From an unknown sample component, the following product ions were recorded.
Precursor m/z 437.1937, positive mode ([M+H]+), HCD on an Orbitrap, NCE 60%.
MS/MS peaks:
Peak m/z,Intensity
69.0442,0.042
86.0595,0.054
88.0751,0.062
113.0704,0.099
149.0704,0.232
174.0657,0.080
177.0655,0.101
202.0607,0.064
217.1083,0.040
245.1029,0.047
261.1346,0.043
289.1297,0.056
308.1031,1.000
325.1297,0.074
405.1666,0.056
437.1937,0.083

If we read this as [M+H]+, the neutral should be 437.1937 - 1.0073 = 436.1864 Da.
92 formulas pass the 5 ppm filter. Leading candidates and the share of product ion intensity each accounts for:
C19H33FN2O4S2 -0.4 ppm, 91%
C13H26FN10O4P +0.9 ppm, 95%
C22H24N6O4 +1.2 ppm, 100%
C20H32ClF2N2O2P +1.4 ppm, 91%
C20H26F2N6OS +1.7 ppm, 93%
Fragment-based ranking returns C22H24N6O4; error = +1.2 ppm, RDBE = 14.
Product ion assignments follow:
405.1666 C21H21N6O3+, loss of methanol (CH4O)
88.0751 C4H10NO+, loss of C18H15N5O3
86.0595 C4H8NO+, loss of C18H17N5O3
We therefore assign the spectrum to c1(Nc2nc(Nc3ccc(C(=O)OC)cc3)nc(N3CCOCC3)n2)cccc(OC)c1, a compound of formula C22H24N6O4.
